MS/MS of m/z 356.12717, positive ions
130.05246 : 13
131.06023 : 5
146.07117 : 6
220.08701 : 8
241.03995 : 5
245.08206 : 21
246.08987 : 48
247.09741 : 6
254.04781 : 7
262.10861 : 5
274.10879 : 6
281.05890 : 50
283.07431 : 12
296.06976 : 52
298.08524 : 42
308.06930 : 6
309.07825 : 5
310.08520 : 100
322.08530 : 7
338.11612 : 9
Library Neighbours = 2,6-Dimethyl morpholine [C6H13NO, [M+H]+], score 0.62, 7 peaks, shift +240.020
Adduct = [M+H]+
Candidate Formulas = C18H18ClN5O (-0.3 ppm), C16H14FN7O2 (+1.7 ppm), C7H21Cl2F2N9O (-4.3 ppm); 40 CHNOPSFCl formulas within 5 ppm
Formula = C18H18ClN5O
Smiles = OCCCNc1cc(-c2ccnc(Nc3cccc(Cl)c3)n2)ccn1
Instrument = Orbitrap ID-X
Collision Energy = 60% (normalized)
